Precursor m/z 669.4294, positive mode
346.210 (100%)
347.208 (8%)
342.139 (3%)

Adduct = [2M+Na]+
Formula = C17H29N3O3
Rdbe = 5
Instrument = Bruker timsTOF Pro 2
Collision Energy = 20 eV
Ccs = 261.3
